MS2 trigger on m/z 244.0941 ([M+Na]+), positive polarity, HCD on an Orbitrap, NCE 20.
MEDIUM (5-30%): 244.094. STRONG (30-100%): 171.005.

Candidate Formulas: C10H17F2NS (-0.4 ppm), C12H15NO3 (-1.4 ppm), C7H16ClN5O (+2.4 ppm), C6H16N5O2P (+3.2 ppm)
Formula: C12H15NO3
Groups: carboxylic acid; amide; benzene ring
Smiles: N(C(=O)c1ccccc1C(=O)O)C(C)(C)C
